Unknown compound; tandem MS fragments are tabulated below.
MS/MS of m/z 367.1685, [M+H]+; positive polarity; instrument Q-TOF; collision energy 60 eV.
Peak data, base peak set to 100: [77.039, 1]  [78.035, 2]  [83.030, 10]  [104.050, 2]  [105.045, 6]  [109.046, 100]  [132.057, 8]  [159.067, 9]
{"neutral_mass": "366.1604", "precursor_ion": "C19H20FN6O+", "fragments": "109.046 C7H6F+", "diagnostic_ions": "109.046 = fluorobenzyl", "formula": "C19H19FN6O", "rdbe": "13", "groups": "urea; benzene ring; pyridine; aryl fluoride", "smiles": "O=C(NCc1cccnc1-n1cncn1)N(Cc1ccc(F)cc1)C1CC1"}
